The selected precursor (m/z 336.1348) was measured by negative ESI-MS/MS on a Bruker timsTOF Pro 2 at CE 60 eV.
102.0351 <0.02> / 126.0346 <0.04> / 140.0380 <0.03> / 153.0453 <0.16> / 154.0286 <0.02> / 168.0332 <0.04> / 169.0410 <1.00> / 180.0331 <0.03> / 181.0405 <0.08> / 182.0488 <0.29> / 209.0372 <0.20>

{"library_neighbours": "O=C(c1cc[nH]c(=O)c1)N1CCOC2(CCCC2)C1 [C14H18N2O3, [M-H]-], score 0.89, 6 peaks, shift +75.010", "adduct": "[M-H]-", "formula": "C19H19N3O3", "groups": "amide, nitrile, benzene ring, pyridine, morpholine", "smiles": "N#Cc1cn(CC(=O)N2CCOCC2C2CC2)c2ccccc2c1=O"}
